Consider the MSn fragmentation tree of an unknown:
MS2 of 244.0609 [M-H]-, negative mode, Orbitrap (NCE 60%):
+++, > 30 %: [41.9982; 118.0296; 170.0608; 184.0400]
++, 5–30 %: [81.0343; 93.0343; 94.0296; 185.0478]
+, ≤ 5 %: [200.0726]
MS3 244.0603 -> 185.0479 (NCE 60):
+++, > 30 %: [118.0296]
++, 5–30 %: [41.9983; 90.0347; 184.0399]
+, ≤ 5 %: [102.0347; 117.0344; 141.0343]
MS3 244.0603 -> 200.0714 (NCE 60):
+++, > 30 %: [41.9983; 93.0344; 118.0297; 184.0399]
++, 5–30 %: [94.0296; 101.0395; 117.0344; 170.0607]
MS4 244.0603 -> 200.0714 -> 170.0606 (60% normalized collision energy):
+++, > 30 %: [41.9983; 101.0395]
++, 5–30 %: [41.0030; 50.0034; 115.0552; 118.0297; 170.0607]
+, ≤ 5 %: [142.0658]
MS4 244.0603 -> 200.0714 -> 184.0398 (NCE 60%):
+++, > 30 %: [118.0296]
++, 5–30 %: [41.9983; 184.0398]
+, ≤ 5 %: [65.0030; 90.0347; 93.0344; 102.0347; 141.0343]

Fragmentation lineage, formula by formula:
C13H10NO4- -(C2H3O2)-> C11H7NO2-
C13H10NO4- -(CO2)-> C12H10NO2- -(CH2O)-> C11H8NO-
C13H10NO4- -(CO2)-> C12H10NO2- -(CH4)-> C11H6NO2-
Candidate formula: C13H11NO4. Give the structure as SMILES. COc1ccccc1-c1ccc(C(=O)O)c(=O)[nH]1. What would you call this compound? 6-(2-methoxyphenyl)-2-oxo-1,2-dihydropyridine-3-carboxylic acid.
